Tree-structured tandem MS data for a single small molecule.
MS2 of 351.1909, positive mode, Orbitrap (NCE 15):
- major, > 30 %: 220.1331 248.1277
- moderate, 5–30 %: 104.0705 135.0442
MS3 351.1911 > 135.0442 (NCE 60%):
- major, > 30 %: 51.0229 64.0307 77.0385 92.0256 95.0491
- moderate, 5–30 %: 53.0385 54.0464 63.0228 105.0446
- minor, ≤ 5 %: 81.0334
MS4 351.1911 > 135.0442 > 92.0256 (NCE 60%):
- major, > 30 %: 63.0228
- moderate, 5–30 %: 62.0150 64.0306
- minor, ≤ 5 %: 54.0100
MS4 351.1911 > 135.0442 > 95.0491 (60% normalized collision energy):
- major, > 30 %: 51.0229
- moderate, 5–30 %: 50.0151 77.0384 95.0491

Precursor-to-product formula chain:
C18H27N2O5+ -(C10H20N2O3)-> C8H7O2+ -(C2H3O)-> C6H4O+
C18H27N2O5+ -(C10H20N2O3)-> C8H7O2+ -(C2O)-> C6H7O+
{"adduct": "[M+H]+", "formula": "C18H26N2O5", "smiles": "COC(=O)CCNC(=O)C(CC(C)C)NC(=O)c1ccc(OC)cc1"}
